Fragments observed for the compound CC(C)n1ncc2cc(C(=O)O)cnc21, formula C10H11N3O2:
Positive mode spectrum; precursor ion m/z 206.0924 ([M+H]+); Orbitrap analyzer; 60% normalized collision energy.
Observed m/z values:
53.038 29
54.034 4
63.023 4
65.038 58
80.049 83
81.033 4
81.044 4
91.041 3
92.049 39
93.044 9
96.044 3
108.044 45
118.029 4
118.040 28 C6H4N3+
119.024 7
120.055 13 C6H6N3+
136.039 21
136.050 100 C6H6N3O+
164.045 85 C7H6N3O2+
